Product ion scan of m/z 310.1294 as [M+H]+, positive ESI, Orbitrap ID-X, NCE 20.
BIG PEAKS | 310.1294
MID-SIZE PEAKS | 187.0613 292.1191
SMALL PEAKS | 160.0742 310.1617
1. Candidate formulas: C16H23NOS2 (+0.1 ppm), C11H16ClN9 (+1.3 ppm), C16H15N5O2 (-1.5 ppm), C15H19NO6 (+2.9 ppm), C10H21Cl2N7 (-4.6 ppm); 15 CHNOPSFCl formulas within 5 ppm
2. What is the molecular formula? C16H15N5O2
3. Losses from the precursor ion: H2O (water) to 292.1191
4. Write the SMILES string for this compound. O=C(Nc1cn[nH]c1-c1ccccn1)c1noc2c1CCCC2
